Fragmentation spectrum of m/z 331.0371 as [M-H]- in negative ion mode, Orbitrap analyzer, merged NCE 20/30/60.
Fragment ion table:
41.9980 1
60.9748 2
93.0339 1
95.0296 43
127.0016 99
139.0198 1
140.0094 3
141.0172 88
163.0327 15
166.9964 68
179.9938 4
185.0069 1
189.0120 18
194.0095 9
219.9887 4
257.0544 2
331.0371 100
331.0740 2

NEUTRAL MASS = 332.0453
FRAGMENTS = 219.9887 C10H6NOS2-, 189.0120 C9H5N2OS-, 163.0327 C8H7N2S-, 141.0172 C7H6FS-, 127.0016 C6H4FS-, 95.0296 C6H4F-
FORMULA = C16H13FN2OS2
RDBE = 11
GROUPS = amide; thioether; benzene ring; thiazole; aryl fluoride
SMILES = c1cc(F)ccc1SCC(=O)Nc1ccc2sc(C)nc2c1
